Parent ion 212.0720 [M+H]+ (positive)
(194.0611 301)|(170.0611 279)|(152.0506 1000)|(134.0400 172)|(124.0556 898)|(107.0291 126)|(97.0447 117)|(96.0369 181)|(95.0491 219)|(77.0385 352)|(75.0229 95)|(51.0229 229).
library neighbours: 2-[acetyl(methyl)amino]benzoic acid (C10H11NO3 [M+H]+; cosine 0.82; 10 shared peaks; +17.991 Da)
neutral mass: 211.0645
candidate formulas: C10H10FNO3 (+1.2 ppm), C7H15Cl2N3 (+2.0 ppm), C6H9N7S (+3.4 ppm), C7H11F2NO4 (-4.2 ppm); 5 CHNOPSFCl formulas within 5 ppm
formula: C10H10FNO3
precursor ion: C10H11FNO3+
fragments: 194.0611 C10H9FNO2+; 170.0611 C8H9FNO2+; 152.0506 C8H7FNO+; 134.0400 C8H5FN+; 124.0556 C7H7FN+; 96.0369 C6H5F+; 95.0491 C6H7O+; 77.0385 C6H5+
neutral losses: H2O (water) to 194.0611, C2H2O (ketene) to 170.0611
smiles: CC(=O)N(C)c1c(F)cccc1C(=O)O
instrument: Orbitrap ID-X, MSn scans merged into one pseudo-MS2
collision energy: NCE 15/20/40/60 merged
